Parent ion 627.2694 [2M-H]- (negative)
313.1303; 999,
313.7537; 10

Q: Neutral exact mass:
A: 314.1379
Q: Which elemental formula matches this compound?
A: C16H18N4O3
Q: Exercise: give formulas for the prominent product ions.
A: 313.1303 C16H17N4O3-
Q: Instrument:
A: Bruker timsTOF Pro 2
Q: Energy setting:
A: 20 eV
Q: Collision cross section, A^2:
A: 252.4
